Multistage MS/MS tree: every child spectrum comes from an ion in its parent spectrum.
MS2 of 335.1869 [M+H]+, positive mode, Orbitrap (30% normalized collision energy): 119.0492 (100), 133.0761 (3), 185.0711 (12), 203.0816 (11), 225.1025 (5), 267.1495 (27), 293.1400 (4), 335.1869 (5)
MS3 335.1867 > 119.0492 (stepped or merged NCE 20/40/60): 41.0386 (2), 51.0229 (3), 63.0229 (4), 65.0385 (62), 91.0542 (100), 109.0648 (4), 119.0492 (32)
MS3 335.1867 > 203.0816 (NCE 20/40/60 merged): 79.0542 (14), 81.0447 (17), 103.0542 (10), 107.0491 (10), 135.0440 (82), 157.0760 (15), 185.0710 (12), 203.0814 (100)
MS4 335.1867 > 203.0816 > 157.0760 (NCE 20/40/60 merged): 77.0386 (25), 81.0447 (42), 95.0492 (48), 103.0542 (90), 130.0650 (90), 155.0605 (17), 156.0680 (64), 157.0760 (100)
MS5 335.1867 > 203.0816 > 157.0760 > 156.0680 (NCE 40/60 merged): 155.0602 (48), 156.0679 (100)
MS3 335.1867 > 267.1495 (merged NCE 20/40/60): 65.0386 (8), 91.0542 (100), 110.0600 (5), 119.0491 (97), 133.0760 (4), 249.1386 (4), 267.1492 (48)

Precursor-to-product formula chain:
C20H23N4O+ -(C12H16N4)-> C8H7O+
C20H23N4O+ -(C3H4N2)-> C17H19N2O+
formula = C20H22N4O
smiles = CC(C)N(Cc1ccccn1)C(=O)c1cccc(Cn2ccnc2)c1
